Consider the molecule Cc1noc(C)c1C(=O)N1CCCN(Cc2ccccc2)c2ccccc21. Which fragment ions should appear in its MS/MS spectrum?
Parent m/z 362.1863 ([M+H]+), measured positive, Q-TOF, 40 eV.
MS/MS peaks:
# Mass,Intensity
271.133,4.8
238.147,37.4
237.140,7.4
237.103,2.6
222.117,2.4
220.113,4.5
211.123,3.0
209.108,16.8
147.092,34.6
147.056,2.6
132.069,2.8
130.066,4.8
124.040,48.8
119.061,3.8
91.055,100.0
82.030,30.0
